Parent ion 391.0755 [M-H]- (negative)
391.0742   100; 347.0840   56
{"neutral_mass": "392.0831", "formula": "C21H16N2O4S", "rdbe": "15", "class": "Thienopyrimidines", "smiles": "O=C(O)c1cccc(-c2ccc(-c3nc4sc5c(c4c(=O)[nH]3)CCCC5)o2)c1", "instrument": "Orbitrap ID-X", "collision_energy": "20% (normalized)"}
